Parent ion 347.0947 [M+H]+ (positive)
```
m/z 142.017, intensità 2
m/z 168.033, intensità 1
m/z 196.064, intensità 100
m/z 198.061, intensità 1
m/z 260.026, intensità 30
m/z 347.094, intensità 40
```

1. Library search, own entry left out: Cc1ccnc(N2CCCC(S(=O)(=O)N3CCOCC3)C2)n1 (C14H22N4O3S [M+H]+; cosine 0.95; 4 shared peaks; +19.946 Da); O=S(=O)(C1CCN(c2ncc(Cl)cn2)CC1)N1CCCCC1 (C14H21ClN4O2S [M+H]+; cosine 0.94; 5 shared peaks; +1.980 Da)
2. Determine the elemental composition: C13H19ClN4O3S
3. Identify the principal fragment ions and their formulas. 260.026 C9H11ClN3O2S+; 196.064 C9H11ClN3+
4. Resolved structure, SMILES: O=S(=O)(C1CCCN(c2ncc(Cl)cn2)C1)N1CCOCC1
5. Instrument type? Bruker timsTOF Pro 2
6. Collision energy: 20 eV
7. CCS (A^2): 172.2
